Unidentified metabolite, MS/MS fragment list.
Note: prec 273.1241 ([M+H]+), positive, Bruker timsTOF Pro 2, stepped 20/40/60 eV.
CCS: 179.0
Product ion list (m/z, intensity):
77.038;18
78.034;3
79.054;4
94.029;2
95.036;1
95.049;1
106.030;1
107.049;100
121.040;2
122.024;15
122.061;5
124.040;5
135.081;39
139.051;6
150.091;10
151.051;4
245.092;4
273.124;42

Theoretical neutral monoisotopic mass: 272.1161
Ion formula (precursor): C15H17N2O3+
MS2 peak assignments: 150.091 C9H12NO+; 135.081 C9H11O+; 122.024 C6H4NO2+; 107.049 C7H7O+; 77.038 C6H5+
Which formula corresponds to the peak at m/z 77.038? C6H5+
m/z 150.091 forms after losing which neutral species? C6H5NO2
What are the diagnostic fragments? 107.049 = hydroxybenzyl, 77.038 = phenyl
What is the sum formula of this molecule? C15H16N2O3
Unsaturation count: 9
Substructure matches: amide, phenol, benzene ring, pyridine
Compound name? N-[(4-ethoxyphenyl)methyl]-6-hydroxypyridine-3-carboxamide
SMILES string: CCOc1ccc(CNC(=O)c2ccc(O)nc2)cc1
